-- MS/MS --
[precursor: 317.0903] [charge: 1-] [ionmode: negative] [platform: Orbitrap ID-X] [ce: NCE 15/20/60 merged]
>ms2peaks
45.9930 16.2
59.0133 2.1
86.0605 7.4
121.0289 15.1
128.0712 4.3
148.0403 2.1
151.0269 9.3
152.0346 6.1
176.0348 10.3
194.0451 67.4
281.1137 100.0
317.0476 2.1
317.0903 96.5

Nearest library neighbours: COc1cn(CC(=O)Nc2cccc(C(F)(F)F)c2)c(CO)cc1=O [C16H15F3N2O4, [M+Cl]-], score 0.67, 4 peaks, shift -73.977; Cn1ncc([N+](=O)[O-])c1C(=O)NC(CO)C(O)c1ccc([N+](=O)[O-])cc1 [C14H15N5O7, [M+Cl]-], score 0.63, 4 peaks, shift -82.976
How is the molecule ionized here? [M+Cl]-
Formula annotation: C13H18N2O5
Key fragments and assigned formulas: 281.1137 C13H17N2O5-; 194.0451 C9H8NO4-; 176.0348 C9H6NO3-; 121.0289 C7H5O2-; 45.9930 NO2-
Identify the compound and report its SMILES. CC(C)C(=O)NC(CO)C(O)c1ccc([N+](=O)[O-])cc1
Common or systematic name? Corynecin III
